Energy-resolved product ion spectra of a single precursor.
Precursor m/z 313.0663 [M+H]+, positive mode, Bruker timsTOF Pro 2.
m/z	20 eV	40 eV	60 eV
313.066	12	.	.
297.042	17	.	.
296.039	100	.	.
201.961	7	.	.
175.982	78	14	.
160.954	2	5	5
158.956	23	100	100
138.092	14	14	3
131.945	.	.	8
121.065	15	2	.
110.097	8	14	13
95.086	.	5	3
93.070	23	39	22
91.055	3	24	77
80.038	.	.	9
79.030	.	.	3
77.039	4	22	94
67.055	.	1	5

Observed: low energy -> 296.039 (C12H15BrN3O+) base peak; high energy -> 158.956 (C4H4BrN2+) base peak.
FRAGMENTS: 296.039 C12H15BrN3O+, 175.982 C4H7BrN3+, 158.956 C4H4BrN2+, 138.092 C8H12NO+, 121.065 C8H9O+, 110.097 C7H12N+, 93.070 C7H9+, 91.055 C7H7+
FORMULA: C12H17BrN4O
SMILES: NC1CC2CC(C(=O)NCc3[nH]ncc3Br)CC12
